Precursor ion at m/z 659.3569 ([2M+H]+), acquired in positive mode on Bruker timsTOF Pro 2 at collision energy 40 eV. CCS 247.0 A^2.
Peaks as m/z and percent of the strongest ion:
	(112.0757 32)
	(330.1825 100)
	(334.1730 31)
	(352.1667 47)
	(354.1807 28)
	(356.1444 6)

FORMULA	C18H23N3O3
SMILES	C(NC(=O)C1CCN(C(=O)CCC)CC1)c1noc2ccccc12
